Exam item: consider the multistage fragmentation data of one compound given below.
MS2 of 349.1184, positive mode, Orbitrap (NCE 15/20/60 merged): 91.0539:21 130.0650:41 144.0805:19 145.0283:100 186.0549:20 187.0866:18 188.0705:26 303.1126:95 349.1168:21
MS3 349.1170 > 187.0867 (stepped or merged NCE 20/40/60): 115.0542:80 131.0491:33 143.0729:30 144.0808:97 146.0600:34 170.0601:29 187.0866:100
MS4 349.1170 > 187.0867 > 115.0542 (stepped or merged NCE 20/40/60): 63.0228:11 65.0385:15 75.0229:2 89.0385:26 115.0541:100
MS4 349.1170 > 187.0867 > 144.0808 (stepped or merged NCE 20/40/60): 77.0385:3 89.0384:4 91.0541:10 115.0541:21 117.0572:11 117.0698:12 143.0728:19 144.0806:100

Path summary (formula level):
C20H17N2O4+ -(C9H6O3)-> C11H11N2O+ -(C2H4N2O)-> C9H7+
C20H17N2O4+ -(C9H6O3)-> C11H11N2O+ -(CHNO)-> C10H10N+
Which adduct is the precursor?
[M+H]+
Formula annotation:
C20H16N2O4
What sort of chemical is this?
Amino acids, peptides, and analogues
Proposed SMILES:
c1c(C(=O)NC(Cc2c[nH]c3ccccc23)C(=O)O)oc2ccccc12
